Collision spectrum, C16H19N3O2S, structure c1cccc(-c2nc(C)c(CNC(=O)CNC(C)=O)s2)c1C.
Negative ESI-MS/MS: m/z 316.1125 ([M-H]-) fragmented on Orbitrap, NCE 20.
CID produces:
73.040 ... 63 <C2H5N2O->
97.040 ... 23 <C4H5N2O->
100.022 ... 107 <C4H6NS->
115.051 ... 490 <C4H7N2O2->
127.051 ... 99 <C5H7N2O2->
188.053 ... 22 <C11H10NS->
199.054 ... 47
217.079 ... 60 <C12H13N2S->
274.101 ... 704 <C14H16N3OS->
316.111 ... 999 <C16H18N3O2S->
